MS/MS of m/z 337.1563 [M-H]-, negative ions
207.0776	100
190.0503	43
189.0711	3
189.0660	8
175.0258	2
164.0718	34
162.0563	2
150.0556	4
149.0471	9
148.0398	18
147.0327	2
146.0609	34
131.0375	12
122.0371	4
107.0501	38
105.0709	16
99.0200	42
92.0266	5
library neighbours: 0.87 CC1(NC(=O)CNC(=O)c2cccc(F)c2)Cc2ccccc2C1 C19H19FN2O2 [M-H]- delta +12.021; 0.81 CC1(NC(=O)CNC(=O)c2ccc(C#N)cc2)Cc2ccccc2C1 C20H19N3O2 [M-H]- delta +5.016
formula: C20H22N2O3
precursor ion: C20H21N2O3-
smiles: COc1cccc(C(=O)NCC(=O)NC2(C)Cc3ccccc3C2)c1
instrument: Bruker timsTOF Pro 2
collision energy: 40 eV
ccs: 189.3
